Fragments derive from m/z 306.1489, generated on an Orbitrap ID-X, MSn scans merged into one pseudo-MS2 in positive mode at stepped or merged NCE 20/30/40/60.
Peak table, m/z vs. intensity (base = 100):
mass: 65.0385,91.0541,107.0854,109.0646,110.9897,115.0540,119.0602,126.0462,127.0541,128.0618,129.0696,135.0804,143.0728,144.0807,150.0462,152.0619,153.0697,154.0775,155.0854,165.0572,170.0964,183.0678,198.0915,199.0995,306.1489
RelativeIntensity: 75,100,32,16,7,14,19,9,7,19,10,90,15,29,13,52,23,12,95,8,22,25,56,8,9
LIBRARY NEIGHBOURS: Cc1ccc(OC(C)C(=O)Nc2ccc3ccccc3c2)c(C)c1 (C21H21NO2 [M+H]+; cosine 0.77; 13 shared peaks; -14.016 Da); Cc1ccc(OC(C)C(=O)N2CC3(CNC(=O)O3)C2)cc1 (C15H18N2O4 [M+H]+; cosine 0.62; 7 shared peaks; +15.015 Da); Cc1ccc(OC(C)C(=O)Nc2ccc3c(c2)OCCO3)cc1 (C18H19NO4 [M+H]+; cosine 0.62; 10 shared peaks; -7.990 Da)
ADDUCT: [M+H]+
CANDIDATE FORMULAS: C20H19NO2 (+0.1 ppm), C12H23N3O4S (+2.3 ppm), C15H20ClN5 (+3.0 ppm), C17H20FNO3 (-3.6 ppm), C15H19F4NO (+4.4 ppm); 15 CHNOPSFCl formulas within 5 ppm
FORMULA: C20H19NO2
FRAGMENTS: 198.0915 C13H12NO+, 183.0678 C12H9NO+, 170.0964 C12H12N+, 144.0807 C10H10N+, 135.0804 C9H11O+, 107.0854 C8H11+, 91.0541 C7H7+, 65.0385 C5H5+
SMILES: Cc1ccc(OC(C)C(=O)Nc2cccc3ccccc23)cc1
